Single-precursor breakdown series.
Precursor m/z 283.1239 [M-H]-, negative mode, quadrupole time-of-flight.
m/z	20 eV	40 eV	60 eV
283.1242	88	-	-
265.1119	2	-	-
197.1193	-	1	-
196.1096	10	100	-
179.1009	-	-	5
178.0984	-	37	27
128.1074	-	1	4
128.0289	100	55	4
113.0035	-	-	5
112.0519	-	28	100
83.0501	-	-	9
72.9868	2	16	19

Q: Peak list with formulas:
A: 128.0289 C4H6N3S-
Q: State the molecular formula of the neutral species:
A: C12H20N4O2S
Q: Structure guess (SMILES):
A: C1(O)(CN(C)C(=O)Nc2nnc(CC)s2)CCCC1
